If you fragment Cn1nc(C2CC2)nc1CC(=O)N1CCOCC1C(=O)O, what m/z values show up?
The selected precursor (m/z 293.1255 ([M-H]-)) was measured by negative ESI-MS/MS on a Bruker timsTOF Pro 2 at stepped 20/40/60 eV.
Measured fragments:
130.0510 100 C5H8NO3-
134.0723 19 C7H8N3-
136.0879 37 C7H10N3-
162.0675 30 C8H8N3O-
180.0774 6 C8H10N3O2-
249.1358 11 C12H17N4O2-
293.1267 10 C13H17N4O4-
